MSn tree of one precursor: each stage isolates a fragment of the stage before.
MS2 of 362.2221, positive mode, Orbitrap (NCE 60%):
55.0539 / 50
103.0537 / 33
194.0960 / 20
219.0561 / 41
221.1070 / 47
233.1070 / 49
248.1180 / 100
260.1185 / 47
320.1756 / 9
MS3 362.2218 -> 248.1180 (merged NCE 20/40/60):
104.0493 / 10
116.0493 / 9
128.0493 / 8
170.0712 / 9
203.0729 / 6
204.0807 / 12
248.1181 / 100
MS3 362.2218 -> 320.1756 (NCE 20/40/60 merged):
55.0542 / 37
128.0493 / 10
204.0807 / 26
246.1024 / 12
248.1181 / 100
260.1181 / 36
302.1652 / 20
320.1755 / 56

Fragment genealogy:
C23H28N3O+ -(C7H14O)-> C16H14N3+
C23H28N3O+ -(C3H6)-> C20H22N3O+
{"adduct": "[M+H]+", "formula": "C23H27N3O", "smiles": "CC(C)N(CCCCO)c1cnc(-c2ccccc2)c(-c2ccccc2)n1"}
